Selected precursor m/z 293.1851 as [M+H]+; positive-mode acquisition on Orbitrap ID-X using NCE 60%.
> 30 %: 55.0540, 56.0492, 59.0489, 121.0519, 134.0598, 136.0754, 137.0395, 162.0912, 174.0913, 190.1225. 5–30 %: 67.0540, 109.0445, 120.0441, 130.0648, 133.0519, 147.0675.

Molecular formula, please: C16H24N2O3. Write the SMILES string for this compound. COc1ccccc1N1CCC(NC(=O)C(C)OC)CC1.
